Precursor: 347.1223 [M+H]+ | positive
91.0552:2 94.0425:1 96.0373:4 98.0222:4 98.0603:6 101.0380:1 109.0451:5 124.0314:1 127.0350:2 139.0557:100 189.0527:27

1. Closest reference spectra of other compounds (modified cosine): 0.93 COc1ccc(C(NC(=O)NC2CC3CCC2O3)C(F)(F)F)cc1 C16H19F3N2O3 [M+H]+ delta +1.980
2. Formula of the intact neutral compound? C15H17F3N2O4
3. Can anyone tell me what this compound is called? 3-({[2,2,2-trifluoro-1-(4-methoxyphenyl)ethyl]carbamoyl}amino)cyclobutane-1-carboxylic acid
4. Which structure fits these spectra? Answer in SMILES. COc1ccc(C(NC(=O)NC2CC(C(=O)O)C2)C(F)(F)F)cc1
5. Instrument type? Bruker timsTOF Pro 2
6. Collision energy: 60 eV
